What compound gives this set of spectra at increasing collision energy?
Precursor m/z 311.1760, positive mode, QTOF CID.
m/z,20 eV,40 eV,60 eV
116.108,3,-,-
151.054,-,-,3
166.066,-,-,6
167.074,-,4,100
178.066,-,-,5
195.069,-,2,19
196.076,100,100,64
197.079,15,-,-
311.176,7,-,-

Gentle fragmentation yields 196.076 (C13H10NO+) as the main ion, while stronger fragmentation makes 167.074 (C12H9N+) the main ion.
ADDUCT: [M+H]+
FORMULA: C19H22N2O2
SMILES: c1ccc(Nc2ccccc2C(=O)NC(C)C2CCCO2)cc1
